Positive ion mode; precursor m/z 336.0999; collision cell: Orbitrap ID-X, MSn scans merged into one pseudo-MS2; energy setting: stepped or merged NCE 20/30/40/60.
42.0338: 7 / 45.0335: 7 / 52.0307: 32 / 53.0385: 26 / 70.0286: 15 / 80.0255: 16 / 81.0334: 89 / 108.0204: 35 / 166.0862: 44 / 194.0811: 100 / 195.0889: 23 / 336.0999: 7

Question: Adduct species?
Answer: [M+H]+
Question: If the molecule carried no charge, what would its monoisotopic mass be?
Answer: 335.0924
Question: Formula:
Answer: C17H18ClNO4
Question: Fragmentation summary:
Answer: 195.0889 C10H13NO3+, 194.0811 C10H12NO3+, 166.0862 C9H12NO2+, 81.0334 C5H5O+, 70.0286 C3H4NO+, 53.0385 C4H5+, 52.0307 C4H4+, 45.0335 C2H5O+
Question: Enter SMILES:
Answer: Cc1cc(OCc2ccc(C(=O)N3CCOCC3)o2)ccc1Cl
